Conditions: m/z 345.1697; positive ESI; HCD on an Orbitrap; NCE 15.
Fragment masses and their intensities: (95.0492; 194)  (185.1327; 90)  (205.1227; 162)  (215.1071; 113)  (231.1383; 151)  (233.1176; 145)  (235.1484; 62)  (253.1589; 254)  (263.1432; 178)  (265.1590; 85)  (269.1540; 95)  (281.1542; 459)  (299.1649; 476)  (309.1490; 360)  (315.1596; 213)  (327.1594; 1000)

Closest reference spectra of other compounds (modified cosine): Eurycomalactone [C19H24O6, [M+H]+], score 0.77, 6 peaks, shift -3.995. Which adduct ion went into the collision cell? [M+H-H2O]+. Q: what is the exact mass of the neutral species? 362.1729. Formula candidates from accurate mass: C16H22F4N4O (0.0 ppm), C20H26O6 (+0.1 ppm), C21H22N4O2 (-3.6 ppm), C21H27FO2S (+3.9 ppm), C9H19F5N10 (+4.3 ppm); 35 CHNOPSFCl formulas within 5 ppm. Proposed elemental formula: C20H26O6. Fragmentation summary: 327.1594 C20H23O4+; 309.1490 C20H21O3+; 299.1649 C19H23O3+; 281.1542 C19H21O2+; 253.1589 C18H21O+. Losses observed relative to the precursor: H2O (water) to 327.1594; H4O2 (two waters) to 309.1490; CH2O2 (formic acid (or H2O + CO)) to 299.1649. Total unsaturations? 8. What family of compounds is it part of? Prenol lipids / Terpene lactones. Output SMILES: CC1CC(O)C2(CO)C(CO)=CCCC2C12CC(c1ccoc1)OC2=O.
